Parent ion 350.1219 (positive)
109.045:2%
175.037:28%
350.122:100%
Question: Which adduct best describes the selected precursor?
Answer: [M+H]+
Question: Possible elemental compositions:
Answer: C16H14F3N5O (-1.2 ppm), C11H17F2N7O2S (+3.9 ppm), C17H19NO7 (-4.4 ppm); 37 CHNOPSFCl formulas within 5 ppm
Question: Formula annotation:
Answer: C16H14F3N5O
Question: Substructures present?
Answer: benzene ring, pyrazole, pyrimidine, trifluoromethyl
Question: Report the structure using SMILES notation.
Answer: Cc1cnn(-c2cc(NCc3ccccc3OC(F)(F)F)ncn2)c1
Question: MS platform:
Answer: Orbitrap ID-X
Question: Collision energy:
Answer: 20% (normalized)
